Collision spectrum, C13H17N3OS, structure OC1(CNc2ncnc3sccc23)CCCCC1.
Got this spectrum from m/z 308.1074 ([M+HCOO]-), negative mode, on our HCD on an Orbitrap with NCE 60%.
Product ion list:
164.028 (100) / 135.002 (94) / 150.013 (74) / 44.998 (68) / 137.017 (8) / 121.994 (8) / 107.991 (7) / 149.005 (6) / 147.997 (3) / 123.002 (3) / 262.101 (3) / 244.090 (2)
